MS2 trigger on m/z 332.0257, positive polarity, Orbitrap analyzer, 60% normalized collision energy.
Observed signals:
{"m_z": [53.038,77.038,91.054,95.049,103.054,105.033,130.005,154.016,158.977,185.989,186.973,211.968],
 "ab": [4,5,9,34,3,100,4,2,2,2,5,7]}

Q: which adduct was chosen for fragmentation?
[M+H]+
Based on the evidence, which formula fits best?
C15H10ClN3O2S
2D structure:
c1(C(=O)CSc2nc(=O)n3cc(Cl)ccc3n2)ccccc1
